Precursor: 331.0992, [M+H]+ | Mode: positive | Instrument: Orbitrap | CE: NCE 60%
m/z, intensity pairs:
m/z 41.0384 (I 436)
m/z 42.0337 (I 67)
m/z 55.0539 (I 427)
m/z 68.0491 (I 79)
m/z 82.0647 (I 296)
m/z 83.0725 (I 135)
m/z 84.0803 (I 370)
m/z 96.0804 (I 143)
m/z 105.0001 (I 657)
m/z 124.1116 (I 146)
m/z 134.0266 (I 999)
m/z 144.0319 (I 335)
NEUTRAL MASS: 330.0917
FRAGMENTS: 144.0319 C5H7ClN3+, 134.0266 C4H8NO2S+, 105.0001 C3H5O2S+, 96.0804 C6H10N+, 84.0803 C5H10N+, 82.0647 C5H8N+, 55.0539 C4H7+, 41.0384 C3H5+
FORMULA: C13H19ClN4O2S
SMILES: C1CC1S(=O)(=O)N1CCC(N(C)c2ncc(Cl)cn2)CC1
NAME: 5-chloro-N-[1-(cyclopropanesulfonyl)piperidin-4-yl]-N-methylpyrimidin-2-amine
